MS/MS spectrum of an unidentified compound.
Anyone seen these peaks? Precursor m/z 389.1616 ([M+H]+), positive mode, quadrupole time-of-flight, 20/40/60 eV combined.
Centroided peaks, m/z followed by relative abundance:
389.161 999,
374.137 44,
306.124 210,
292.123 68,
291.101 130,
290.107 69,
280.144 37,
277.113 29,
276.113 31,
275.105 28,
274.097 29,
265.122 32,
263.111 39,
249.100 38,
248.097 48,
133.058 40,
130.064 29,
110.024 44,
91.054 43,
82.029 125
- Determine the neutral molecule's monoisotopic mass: 388.1535
- What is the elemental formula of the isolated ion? C22H21N4O3+
- Peak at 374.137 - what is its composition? C21H18N4O3+
- So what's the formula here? C22H20N4O3
- how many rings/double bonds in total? 15
- Present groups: amide, methoxy, benzene ring, pyrazole
- Enter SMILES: COc1ccccc1-c1cc(NC(=O)c2cc(C)no2)n(-c2ccc(C)cc2)n1
